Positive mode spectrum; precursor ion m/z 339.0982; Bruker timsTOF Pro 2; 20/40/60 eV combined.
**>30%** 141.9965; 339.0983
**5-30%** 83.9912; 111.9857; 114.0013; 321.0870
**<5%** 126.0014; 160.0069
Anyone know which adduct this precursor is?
[M+H]+
Anyone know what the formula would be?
C16H16F2N2O2S
Propose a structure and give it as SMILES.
O=C(c1csc(CO)n1)N1CCC(c2ccc(F)c(F)c2)CC1
